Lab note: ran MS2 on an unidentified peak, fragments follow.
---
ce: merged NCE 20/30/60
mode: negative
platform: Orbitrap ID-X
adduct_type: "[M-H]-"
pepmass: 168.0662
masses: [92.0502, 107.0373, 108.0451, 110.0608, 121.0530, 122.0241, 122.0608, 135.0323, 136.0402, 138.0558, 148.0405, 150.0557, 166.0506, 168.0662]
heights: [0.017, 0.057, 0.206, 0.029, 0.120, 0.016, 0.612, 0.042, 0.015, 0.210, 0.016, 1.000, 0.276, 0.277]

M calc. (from [M-H]-): 168.0662 + 1.0073 = 169.0735 Da
Note: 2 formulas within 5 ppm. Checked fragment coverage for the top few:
C6H13F2NS -1.2 ppm, 11%
C8H11NO3 -2.5 ppm, 99%
Second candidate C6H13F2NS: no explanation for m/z 150.0557. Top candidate C8H11NO3: C8H8NO2-.
In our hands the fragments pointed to C8H11NO3: -2.5 ppm, RDBE 4.
Main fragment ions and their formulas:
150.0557 C8H8NO2-, loss of water (H2O)
138.0558 C7H8NO2-, loss of formaldehyde (CH2O)
122.0608 C7H8NO-, loss of CH2O2
121.0530 C7H7NO-, loss of CH3O2
108.0451 C6H6NO-, loss of C2H4O2
Substructures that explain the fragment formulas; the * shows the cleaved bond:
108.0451 *c1cnc(C)c(O)c1*
Identification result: pyridoxine (C8H11NO3) with SMILES Cc1ncc(CO)c(CO)c1O.
Biosynthetic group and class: Alkaloids / Nicotinic acid alkaloids
Known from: Homo sapiens, Escherichia coli
